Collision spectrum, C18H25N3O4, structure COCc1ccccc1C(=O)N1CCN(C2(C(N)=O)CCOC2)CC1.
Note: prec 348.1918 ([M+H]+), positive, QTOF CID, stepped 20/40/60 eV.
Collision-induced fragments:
91.055 38 C7H7+
119.050 40 C8H7O+
149.060 100 C9H9O2+
160.076 3 C10H10NO+
202.110 5 C12H14N2O+
271.144 4 C16H19N2O2+
303.170 2 C17H23N2O3+
316.166 11 C17H22N3O3+
348.192 15 C18H26N3O4+
CCS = 180.3
